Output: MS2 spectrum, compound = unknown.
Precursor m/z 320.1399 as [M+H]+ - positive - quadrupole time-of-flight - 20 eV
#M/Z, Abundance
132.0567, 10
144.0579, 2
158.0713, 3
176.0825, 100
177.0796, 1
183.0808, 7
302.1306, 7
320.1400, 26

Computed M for [M+H]+: 320.1399 - 1.0073 = 319.1326
Neutral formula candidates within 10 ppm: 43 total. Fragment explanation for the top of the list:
C19H17N3O2 +1.7 ppm, 100%
C16H18FN3O3 -1.9 ppm, 100%
C17H22NO3P -3.5 ppm, 100%
C18H22ClNO2 -4.0 ppm, 100%
Tie-break: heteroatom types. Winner C19H17N3O2 (+1.7 ppm, RDBE 13); runner-up C16H18FN3O3 needs more element kinds.
How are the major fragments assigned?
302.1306 C19H16N3O+, loss of water (H2O)
183.0808 C13H11O+, loss of C6H7N3O
176.0825 C9H10N3O+, loss of C10H8O
132.0567 C7H6N3+, loss of C12H12O2
Structural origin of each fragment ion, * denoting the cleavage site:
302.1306 *C(CNc1ccc(C#N)cn1)COc1cccc2ccccc12
183.0808 *CC(*)COc1cccc2ccccc12
176.0825 *CC(O)CNc1ccc(C#N)cn1
132.0567 *CNc1ccc(C#N)cn1
We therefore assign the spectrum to N#Cc1ccc(NCC(O)COc2cccc3ccccc23)nc1, a compound of formula C19H17N3O2.
